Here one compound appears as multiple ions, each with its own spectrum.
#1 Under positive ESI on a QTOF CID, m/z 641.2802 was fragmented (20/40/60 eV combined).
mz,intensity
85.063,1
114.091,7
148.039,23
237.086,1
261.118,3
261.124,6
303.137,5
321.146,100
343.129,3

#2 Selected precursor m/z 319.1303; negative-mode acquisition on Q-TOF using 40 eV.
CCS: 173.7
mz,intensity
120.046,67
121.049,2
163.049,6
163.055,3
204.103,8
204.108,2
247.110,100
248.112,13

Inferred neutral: 320.1365 from 641.2802 as [2M+H]+, 320.1376 from 319.1303 as [M-H]-
Deduce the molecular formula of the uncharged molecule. C16H20N2O5. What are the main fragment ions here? from the [M-H]- precursor, 247.110 C13H15N2O3-; 204.103 C12H14NO2-; 120.046 C7H6NO-. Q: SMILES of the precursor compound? NC(=O)c1cccc(C(=O)N(CCC(=O)O)CC2CCCO2)c1.
